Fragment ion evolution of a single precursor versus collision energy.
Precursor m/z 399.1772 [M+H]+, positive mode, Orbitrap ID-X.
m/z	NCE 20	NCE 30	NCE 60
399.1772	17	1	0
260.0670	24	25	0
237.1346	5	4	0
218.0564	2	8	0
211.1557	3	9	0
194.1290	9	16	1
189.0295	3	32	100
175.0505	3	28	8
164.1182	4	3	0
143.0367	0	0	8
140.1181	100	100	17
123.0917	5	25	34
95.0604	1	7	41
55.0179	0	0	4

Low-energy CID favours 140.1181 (C7H14N3+), whereas high-energy CID favours 189.0295 (C9H5N2O3+).
{"fragments": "260.0670 C12H10N3O4+; 194.1290 C10H16N3O+; 189.0295 C9H5N2O3+; 175.0505 C9H7N2O2+; 140.1181 C7H14N3+; 123.0917 C7H11N2+; 95.0604 C5H7N2+", "formula": "C19H22N6O4", "smiles": "Cc1[nH]ncc1CCCNC(=O)CCNC(=O)c1cc2cccc([N+](=O)[O-])c2[nH]1"}
